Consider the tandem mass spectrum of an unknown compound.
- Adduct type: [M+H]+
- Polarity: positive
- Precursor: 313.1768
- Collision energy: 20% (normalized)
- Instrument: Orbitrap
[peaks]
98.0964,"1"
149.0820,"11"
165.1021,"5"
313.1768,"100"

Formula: C16H20N6O
Smiles: O=C(CC#N)N1CCC(C)C(N(C)c2ncnc3[nH]ccc23)C1
Name: Tofacitinib
